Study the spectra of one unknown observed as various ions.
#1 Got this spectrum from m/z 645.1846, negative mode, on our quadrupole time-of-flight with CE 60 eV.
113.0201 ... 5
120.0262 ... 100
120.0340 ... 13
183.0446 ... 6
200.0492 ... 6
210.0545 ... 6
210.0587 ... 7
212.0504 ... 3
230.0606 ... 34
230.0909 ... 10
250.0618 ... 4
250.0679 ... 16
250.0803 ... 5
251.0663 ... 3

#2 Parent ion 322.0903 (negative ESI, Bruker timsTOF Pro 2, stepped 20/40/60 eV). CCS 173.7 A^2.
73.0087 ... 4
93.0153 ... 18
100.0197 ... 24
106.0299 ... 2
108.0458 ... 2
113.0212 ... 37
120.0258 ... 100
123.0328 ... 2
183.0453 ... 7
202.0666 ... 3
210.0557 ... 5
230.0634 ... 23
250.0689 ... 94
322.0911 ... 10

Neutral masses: 323.0959 from 645.1846 as [2M-H]-; 323.0976 from 322.0903 as [M-H]-.
Q: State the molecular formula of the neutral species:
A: C16H15F2NO4
Q: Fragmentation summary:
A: from the [M-H]- precursor, 250.0689 C13H10F2NO2-, 210.0557 C13H8NO2-, 120.0258 C7H3FN-, 113.0212 C6H3F2-, 100.0197 C7H2N-
Q: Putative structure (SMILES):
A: Cc1occc1C(=O)N(CCC(=O)O)Cc1cccc(F)c1F
